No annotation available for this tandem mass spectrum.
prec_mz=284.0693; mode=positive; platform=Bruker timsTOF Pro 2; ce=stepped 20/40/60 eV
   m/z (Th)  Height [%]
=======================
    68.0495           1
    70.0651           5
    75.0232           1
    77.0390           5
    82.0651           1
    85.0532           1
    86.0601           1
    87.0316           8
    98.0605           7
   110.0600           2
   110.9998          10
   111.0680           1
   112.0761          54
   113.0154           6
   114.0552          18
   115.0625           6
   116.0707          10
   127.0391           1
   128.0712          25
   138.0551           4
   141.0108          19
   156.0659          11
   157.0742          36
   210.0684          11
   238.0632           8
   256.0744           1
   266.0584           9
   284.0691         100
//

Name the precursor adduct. [M+H]+
MolecularFormula: C13H14ClNO4
Predicted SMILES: O=C(O)C1CCN(C(=O)COc2ccccc2Cl)C1
